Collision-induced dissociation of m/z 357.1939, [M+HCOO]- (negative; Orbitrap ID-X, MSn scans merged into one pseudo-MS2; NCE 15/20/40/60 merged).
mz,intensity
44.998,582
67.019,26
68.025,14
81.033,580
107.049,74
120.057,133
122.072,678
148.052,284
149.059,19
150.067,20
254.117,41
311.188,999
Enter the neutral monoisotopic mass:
312.1950
From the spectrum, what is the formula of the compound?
C18H24N4O
Candidate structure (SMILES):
CC(C)CC(NC(=O)C1CCn2ncnc2C1)c1ccccc1
